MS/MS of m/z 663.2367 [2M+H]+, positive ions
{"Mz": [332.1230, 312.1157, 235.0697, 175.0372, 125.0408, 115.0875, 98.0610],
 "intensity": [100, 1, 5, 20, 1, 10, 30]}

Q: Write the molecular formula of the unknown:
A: C14H16F3N3O3
Q: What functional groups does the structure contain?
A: lactam; urea; benzene ring; aryl fluoride
Q: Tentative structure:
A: CN1CC(NC(=O)NCc2ccc(OC(F)F)cc2F)CC1=O
Q: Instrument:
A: Bruker timsTOF Pro 2
Q: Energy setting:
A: stepped 20/40/60 eV
Q: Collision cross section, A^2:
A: 226.4
